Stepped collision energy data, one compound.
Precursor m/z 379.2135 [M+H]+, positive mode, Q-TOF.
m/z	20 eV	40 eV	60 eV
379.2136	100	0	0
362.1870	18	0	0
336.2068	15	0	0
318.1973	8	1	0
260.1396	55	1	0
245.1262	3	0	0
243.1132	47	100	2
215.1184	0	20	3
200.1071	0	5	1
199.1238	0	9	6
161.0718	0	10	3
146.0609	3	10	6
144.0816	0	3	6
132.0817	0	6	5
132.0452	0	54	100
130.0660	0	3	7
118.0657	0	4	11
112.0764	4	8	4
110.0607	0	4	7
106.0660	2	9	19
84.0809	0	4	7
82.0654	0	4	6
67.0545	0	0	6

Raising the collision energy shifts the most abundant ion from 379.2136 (C22H27N4O2+) to 132.0452 (C8H6NO+).
{"formula": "C22H26N4O2", "smiles": "NC(=O)N1CCC(C(=O)Nc2ccccc2CN2CCc3ccccc32)CC1", "name": "N4-{2-[(2,3-dihydro-1H-indol-1-yl)methyl]phenyl}piperidine-1,4-dicarboxamide"}
